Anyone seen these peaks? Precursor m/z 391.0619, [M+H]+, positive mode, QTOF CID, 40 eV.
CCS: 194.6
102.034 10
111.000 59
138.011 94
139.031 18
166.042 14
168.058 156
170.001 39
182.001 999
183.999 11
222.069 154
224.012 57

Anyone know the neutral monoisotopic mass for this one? 390.0538. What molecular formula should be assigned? C19H16Cl2N2O3. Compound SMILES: O=C(CCn1c(=O)oc2cc(Cl)ccc21)N1CCc2ccc(Cl)cc2C1.
